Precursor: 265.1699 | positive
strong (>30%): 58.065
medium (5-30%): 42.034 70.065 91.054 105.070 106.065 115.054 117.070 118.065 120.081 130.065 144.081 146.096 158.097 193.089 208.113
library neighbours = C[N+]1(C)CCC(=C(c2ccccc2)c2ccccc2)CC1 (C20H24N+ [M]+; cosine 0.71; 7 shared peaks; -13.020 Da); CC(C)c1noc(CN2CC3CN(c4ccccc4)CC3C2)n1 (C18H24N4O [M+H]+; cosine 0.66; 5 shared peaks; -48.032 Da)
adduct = [M+H]+
formula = C18H20N2
diagnostic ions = 91.054 = benzyl/tropylium
smiles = CN1CCN2c3ccccc3Cc3ccccc3C2C1
name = mianserin
instrument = Orbitrap ID-X
collision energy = NCE 60%
